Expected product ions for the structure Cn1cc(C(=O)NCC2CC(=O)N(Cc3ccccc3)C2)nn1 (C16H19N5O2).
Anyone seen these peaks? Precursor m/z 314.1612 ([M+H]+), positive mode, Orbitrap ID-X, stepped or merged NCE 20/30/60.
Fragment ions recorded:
30-100%: [91.0540 [C7H7+]]
5-30%: [82.0285 [C4H4NO+]; 144.0807 [C10H10N+]; 146.0963 [C10H12N+]; 172.0758 [C11H10NO+]; 179.0816; 286.1553; 314.1608 [C16H20N5O2+]]
